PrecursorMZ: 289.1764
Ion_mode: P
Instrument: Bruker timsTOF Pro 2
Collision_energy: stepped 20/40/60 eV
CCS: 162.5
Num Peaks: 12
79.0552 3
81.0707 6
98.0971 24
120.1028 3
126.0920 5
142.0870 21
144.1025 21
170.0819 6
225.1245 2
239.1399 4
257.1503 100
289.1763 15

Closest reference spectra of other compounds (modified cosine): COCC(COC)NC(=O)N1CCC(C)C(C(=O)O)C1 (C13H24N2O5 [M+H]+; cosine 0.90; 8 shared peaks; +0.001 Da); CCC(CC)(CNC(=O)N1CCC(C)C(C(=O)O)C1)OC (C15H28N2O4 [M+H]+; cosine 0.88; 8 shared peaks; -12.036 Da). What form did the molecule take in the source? [M+H]+. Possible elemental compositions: C13H24N2O5 (+2.1 ppm), C14H20N6O (-2.6 ppm), C11H21FN6O2 (-6.5 ppm), C13H24F4O2 (-7.4 ppm); 12 CHNOPSFCl formulas within 10 ppm. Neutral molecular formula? C13H24N2O5. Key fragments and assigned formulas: 257.1503 C12H21N2O4+, 239.1399 C12H19N2O3+, 170.0819 C8H12NO3+, 144.1025 C7H14NO2+, 142.0870 C7H12NO2+, 126.0920 C7H12NO+, 98.0971 C6H12N+, 81.0707 C6H9+. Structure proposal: COCC(COC)NC(=O)N1CC(C)CC(C(=O)O)C1.
